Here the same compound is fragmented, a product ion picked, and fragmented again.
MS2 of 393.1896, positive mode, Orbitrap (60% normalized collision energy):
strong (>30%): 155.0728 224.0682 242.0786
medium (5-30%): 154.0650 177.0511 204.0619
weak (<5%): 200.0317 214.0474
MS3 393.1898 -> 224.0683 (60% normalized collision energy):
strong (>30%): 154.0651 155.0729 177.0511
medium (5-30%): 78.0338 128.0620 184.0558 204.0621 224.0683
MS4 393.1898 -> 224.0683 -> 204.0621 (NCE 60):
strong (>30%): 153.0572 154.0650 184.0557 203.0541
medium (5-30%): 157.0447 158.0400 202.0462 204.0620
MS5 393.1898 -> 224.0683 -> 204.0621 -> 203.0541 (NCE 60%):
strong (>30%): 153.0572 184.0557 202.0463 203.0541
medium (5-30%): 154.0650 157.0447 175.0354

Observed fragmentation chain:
C20H24F3N4O+ -(C8H15N3O)-> C12H9F3N+ -(FH)-> C12H8F2N+ -(H)-> C12H7F2N+
Ionized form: [M+H]+. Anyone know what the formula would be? C20H23F3N4O. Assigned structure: C1CC(c2cn[nH]c2)CCN1C(=O)c1ccc(C(F)(F)F)cc1N1CCCC1.
